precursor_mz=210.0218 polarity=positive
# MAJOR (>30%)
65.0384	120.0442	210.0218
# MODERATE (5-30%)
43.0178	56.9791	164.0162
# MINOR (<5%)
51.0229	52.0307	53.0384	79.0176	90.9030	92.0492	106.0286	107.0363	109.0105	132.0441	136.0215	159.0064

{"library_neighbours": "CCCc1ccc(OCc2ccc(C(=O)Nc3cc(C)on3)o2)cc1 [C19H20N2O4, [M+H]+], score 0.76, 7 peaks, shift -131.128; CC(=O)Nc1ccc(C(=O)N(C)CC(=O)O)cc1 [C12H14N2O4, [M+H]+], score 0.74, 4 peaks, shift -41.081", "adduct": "[M+H]+", "candidate_formulas": "C9H7NO3S (-0.7 ppm), C7HF2N5O (-1.9 ppm), C6H5F2NO5 (+4.5 ppm); 4 CHNOPSFCl formulas within 5 ppm", "formula": "C9H7NO3S", "precursor_ion": "C9H8NO3S+", "smiles": "Cc1ccc(-c2nc(C(=O)O)cs2)o1", "instrument": "Orbitrap ID-X, MSn scans merged into one pseudo-MS2", "collision_energy": "stepped or merged NCE 20/40/45/60"}
